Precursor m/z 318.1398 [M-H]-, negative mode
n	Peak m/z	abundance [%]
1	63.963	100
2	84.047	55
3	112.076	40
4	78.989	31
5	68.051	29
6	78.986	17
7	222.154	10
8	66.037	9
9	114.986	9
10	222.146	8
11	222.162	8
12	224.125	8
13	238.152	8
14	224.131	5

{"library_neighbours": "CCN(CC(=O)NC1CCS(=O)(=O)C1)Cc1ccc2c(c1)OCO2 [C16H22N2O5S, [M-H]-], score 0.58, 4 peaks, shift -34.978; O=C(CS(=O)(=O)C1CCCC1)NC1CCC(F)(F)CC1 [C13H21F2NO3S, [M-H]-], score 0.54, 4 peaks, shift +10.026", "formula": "C14H25NO5S", "fragments": "112.076 C6H10NO-; 84.047 C4H6NO-; 63.963 O2S-", "smiles": "COC1CS(=O)(=O)CC1NC(=O)C1CC(C)(C)OC1(C)C", "name": "N-(4-methoxy-1,1-dioxo-1lambda6-thiolan-3-yl)-2,2,5,5-tetramethyloxolane-3-carboxamide", "instrument": "Bruker timsTOF Pro 2", "collision_energy": "60 eV", "ccs": "176.1"}
